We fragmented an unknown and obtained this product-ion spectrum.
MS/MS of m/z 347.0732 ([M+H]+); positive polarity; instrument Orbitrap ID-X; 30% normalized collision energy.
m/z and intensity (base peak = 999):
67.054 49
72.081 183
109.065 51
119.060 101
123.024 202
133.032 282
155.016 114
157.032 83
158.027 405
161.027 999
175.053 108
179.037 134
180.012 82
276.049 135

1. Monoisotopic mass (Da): 346.0657
2. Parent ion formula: C13H19N2O5S2+
3. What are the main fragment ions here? 175.053 C6H11N2O2S+, 161.027 C6H9O3S+, 158.027 C6H8NO2S+, 157.032 C7H9O2S+, 155.016 C7H7O2S+, 133.032 C5H9O2S+, 72.081 C4H10N+, 67.054 C5H7+
4. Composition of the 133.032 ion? C5H9O2S+
5. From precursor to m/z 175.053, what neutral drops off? C7H8O3S
6. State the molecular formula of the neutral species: C13H18N2O5S2
7. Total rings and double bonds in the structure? 6
8. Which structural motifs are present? amide; sulfonamide; benzene ring
9. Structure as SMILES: Cc1ccc(S(=O)(=O)NNC(=O)CC2CCS(=O)(=O)C2)cc1
